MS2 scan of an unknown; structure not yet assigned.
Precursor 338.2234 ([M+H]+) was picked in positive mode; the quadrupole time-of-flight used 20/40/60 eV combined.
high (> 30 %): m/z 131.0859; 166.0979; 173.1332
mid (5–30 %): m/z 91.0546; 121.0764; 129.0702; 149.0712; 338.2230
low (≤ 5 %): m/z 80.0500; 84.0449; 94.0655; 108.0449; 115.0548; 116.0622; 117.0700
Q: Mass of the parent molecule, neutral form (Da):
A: 337.2154
Q: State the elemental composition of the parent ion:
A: C21H28N3O+
Q: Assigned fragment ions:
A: 173.1332 C13H17+; 166.0979 C8H12N3O+; 149.0712 C8H9N2O+; 131.0859 C10H11+; 129.0702 C10H9+; 121.0764 C7H9N2+; 117.0700 C9H9+; 91.0546 C7H7+
Q: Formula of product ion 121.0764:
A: C7H9N2+
Q: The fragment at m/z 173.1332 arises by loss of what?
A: C8H11N3O
Q: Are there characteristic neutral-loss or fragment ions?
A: 91.0546 = benzyl/tropylium
Q: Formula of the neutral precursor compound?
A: C21H27N3O
Q: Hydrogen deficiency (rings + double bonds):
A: 10
Q: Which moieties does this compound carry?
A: amide, benzene ring, pyrazole
Q: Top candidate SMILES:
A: CC(C)c1ccc2c(c1)C(NC(=O)C1CC1c1cnn(C)c1)CCC2
